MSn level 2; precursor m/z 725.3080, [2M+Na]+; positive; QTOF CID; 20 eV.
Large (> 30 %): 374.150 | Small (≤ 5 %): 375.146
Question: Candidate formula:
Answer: C20H21N3O3
